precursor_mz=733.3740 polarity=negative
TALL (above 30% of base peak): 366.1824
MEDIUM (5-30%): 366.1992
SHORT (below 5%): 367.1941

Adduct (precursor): [2M-H]-
Elemental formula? C21H25N3O3
Which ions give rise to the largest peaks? 366.1824 C21H24N3O3-
MS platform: Bruker timsTOF Pro 2
Energy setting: 20 eV
Collision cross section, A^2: 273.7
